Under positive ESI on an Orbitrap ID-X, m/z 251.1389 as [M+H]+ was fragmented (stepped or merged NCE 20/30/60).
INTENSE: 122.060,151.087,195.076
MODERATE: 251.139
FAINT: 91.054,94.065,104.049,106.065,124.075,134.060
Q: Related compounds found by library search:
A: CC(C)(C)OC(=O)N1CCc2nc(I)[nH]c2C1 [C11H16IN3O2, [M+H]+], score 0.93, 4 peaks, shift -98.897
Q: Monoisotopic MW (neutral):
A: 250.1317
Q: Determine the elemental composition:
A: C13H18N2O3
Q: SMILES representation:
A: CC(C)(C)OC(=O)N1CCc2[nH]c(=O)ccc2C1
Q: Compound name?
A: tert-Butyl 2-oxo-1,2,7,8-tetrahydro-1,6-naphthyridine-6(5H)-carboxylate
